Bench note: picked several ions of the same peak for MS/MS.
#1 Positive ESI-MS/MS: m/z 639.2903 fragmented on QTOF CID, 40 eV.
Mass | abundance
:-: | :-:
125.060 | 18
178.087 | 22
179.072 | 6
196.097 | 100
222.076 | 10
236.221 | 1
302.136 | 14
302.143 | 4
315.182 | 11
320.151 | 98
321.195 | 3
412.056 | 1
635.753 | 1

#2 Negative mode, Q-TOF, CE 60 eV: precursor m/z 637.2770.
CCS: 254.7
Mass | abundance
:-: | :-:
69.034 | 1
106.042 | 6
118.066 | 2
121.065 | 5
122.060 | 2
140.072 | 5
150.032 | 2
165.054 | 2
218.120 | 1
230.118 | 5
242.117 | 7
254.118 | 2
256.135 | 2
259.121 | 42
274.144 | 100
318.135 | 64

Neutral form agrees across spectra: 319.1415 from 639.2903 as [2M+H]+, 319.1421 from 637.2770 as [2M-H]-.
formula	C17H21NO5
fragments	from the [2M+H]+ precursor, 320.151 C17H22NO5+; 302.136 C17H20NO4+; 196.097 C10H14NO3+; 178.087 C10H12NO2+; 125.060 C7H9O2+
smiles	COc1cc(C(=O)O)ccc1CCNC(=O)C1CC2CCC1O2
